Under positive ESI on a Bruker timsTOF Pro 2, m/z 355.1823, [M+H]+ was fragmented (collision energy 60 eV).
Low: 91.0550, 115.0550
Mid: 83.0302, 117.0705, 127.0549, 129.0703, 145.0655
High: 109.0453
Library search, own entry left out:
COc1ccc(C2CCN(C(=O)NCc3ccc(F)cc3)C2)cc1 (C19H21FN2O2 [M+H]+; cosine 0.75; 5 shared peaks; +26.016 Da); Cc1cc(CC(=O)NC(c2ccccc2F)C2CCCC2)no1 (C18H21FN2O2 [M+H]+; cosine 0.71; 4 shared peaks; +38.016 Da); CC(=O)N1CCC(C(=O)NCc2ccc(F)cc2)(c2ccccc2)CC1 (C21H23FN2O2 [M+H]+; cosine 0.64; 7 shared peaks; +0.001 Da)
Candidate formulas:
C15H29Cl2FN4 (-0.9 ppm), C21H23FN2O2 (+1.9 ppm), C13H28ClFN6S (-5.2 ppm), C16H21F3N6 (-8.3 ppm); 52 CHNOPSFCl formulas within 10 ppm
Which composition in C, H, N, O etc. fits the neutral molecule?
C21H23FN2O2
Substructure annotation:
amide, benzene ring, pyrrolidine, aryl fluoride
Structure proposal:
c1ccc(C2CN(C(=O)C(C)Cc3cccc(F)c3)CC2C(N)=O)cc1
Name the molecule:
rac-(3R,4S)-1-[3-(3-fluorophenyl)-2-methylpropanoyl]-4-phenylpyrrolidine-3-carboxamide
